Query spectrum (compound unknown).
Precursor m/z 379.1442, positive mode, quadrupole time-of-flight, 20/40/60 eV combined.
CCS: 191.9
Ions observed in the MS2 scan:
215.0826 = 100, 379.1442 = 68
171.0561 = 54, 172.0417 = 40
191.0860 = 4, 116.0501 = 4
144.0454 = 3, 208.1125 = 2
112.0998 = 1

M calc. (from [M+H]+): 379.1442 - 1.0073 = 378.1369 Da
Elemental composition C17H22N4O4S (+2.0 ppm, RDBE 9), picked from 124 formulas within 10 ppm.
Explaining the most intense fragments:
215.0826 C12H11N2O2+, loss of C5H12N2O2S
172.0417 C7H10NO2S+, loss of C10H13N3O2
171.0561 C10H7N2O+, loss of C7H16N2O3S
144.0454 C9H6NO+, loss of C8H17N3O3S
116.0501 C8H6N+, loss of C9H17N3O4S
The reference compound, [nH]1cc(C(=O)NCCN2CCN(S(C)(=O)=O)CC2)c(=O)c2ccccc12, has the formula C17H22N4O4S.
